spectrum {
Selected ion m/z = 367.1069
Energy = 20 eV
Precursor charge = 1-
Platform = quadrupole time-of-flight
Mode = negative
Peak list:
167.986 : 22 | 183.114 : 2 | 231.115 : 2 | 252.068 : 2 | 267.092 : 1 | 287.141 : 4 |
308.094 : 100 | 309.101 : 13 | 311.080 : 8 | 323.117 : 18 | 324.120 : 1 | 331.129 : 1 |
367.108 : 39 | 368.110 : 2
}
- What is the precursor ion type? [M-H]-
- Which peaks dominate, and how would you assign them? 323.117 C16H20ClN2O3-; 311.080 C14H16ClN2O4-; 308.094 C15H17ClN2O3-; 287.141 C16H19N2O3-; 167.986 C7H3ClNO2-
- Best-fit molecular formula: C17H21ClN2O5
- Which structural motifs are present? carboxylic acid, amide, benzene ring, piperidine, aryl chloride
- Compound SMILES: c1(Cl)cc(NC(=O)C2CCCCN2C(=O)CC)ccc1OCC(=O)O
